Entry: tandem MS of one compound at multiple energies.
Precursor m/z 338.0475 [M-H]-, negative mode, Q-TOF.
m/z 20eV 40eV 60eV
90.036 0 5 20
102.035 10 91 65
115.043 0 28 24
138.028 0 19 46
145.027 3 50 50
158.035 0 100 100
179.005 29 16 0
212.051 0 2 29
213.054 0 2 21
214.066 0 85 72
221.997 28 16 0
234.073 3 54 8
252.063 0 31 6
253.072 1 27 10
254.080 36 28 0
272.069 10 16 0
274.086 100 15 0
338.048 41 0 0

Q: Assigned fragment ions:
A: 221.997 C8H5F3O2S-; 179.005 C8H5NO2S-; 158.035 C8H5F3-; 145.027 C7H4F3-; 138.028 C8H4F2-; 115.043 C8H5N-; 102.035 C7H4N-
Q: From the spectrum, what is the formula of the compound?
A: C16H12F3NO2S
Q: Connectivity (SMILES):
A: N#Cc1cccc(CS(=O)(=O)Cc2ccc(C(F)(F)F)cc2)c1
